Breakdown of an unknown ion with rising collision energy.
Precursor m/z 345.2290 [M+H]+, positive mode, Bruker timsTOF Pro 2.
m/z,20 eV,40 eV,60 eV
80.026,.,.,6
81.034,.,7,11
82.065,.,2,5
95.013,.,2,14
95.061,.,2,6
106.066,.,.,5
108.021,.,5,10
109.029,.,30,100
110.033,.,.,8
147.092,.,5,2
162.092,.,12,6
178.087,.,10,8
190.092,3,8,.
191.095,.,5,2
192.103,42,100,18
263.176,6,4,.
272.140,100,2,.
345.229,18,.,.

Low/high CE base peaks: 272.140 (C15H18N3O2+) / 109.029 (C6H5O2+).
Which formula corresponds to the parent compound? C19H28N4O2. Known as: diethyl[(5-{2-[(4-methyl-1H-pyrazol-1-yl)methyl]pyrrolidine-1-carbonyl}furan-2-yl)methyl]amine. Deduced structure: N1(C(=O)c2ccc(CN(CC)CC)o2)CCCC1Cn1cc(C)cn1.
